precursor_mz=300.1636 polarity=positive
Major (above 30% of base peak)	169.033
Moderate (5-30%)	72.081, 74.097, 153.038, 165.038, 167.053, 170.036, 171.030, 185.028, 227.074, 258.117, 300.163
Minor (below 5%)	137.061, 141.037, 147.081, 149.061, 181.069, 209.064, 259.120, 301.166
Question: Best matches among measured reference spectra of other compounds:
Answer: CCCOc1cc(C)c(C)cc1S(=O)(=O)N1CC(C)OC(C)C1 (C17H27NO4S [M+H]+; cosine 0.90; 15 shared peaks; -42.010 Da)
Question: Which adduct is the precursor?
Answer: [M+H]+
Question: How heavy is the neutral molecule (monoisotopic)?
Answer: 299.1555
Question: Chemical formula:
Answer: C15H25NO3S
Question: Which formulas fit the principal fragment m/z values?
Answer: 258.117 C12H20NO3S+, 227.074 C11H15O3S+, 169.033 C8H9O2S+, 153.038 C8H9OS+, 74.097 C4H12N+
Question: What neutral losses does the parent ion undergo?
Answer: C3H6 (propene) to 258.117; C4H11N (diethylamine) to 227.074
Question: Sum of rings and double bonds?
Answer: 4
Question: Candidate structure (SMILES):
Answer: CCCOc1cc(C)c(C)cc1S(=O)(=O)N(CC)CC
Question: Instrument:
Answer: Bruker timsTOF Pro 2
Question: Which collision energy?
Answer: 20 eV
Question: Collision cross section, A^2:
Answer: 165.9
